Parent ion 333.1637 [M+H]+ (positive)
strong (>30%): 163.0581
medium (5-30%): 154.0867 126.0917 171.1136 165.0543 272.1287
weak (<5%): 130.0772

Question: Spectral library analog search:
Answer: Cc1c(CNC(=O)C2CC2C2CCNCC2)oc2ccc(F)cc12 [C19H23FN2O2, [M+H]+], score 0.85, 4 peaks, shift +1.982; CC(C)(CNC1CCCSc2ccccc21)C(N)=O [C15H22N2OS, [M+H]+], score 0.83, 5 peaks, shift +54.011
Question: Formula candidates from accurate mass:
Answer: C13H27F2O5P (0.0 ppm), C18H24N2O2S (+1.7 ppm), C16H26FO4P (+3.5 ppm), C23H21FO (-3.7 ppm), C12H26F2N2O4S (-5.2 ppm); 52 CHNOPSFCl formulas within 10 ppm
Question: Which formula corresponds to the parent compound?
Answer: C18H24N2O2S
Question: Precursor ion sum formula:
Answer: C18H25N2O2S+
Question: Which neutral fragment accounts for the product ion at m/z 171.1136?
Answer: C10H10S
Question: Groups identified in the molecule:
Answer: amide, lactam, thioether, benzene ring
Question: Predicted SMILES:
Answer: CCC(C(=O)NC1CCSc2ccc(C)cc21)N1CCCC1=O
Question: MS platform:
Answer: Bruker timsTOF Pro 2
Question: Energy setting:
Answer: 20 eV
Question: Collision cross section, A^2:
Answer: 180.6
